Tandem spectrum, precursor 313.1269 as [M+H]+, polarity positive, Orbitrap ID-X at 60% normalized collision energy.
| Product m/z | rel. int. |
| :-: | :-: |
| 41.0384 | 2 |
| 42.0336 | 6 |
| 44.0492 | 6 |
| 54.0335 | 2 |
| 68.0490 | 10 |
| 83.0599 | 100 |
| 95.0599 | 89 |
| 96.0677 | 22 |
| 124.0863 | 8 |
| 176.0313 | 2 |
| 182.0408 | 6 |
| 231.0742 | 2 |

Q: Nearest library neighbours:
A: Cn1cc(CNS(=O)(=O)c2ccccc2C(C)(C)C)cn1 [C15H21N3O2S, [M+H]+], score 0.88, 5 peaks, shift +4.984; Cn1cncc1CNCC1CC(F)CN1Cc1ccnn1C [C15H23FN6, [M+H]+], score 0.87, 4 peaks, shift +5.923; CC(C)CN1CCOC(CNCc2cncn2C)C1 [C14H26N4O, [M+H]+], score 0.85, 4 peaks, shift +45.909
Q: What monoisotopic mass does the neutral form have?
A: 312.1198
Q: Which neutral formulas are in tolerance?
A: C14H15F3N4O (-0.6 ppm), C14H23F3S2 (+0.9 ppm), C13H19F3O5 (+3.7 ppm), C19H20O2S (+3.9 ppm); 22 CHNOPSFCl formulas within 5 ppm
Q: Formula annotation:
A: C14H15F3N4O
Q: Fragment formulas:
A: 124.0863 C6H10N3+, 96.0677 C5H8N2+, 95.0599 C5H7N2+, 83.0599 C4H7N2+, 68.0490 C4H6N+
Q: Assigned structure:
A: Cn1cncc1CN1CC(Oc2ccnc(C(F)(F)F)c2)C1
Q: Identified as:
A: 4-({1-[(1-methyl-1H-imidazol-5-yl)methyl]azetidin-3-yl}oxy)-2-(trifluoromethyl)pyridine
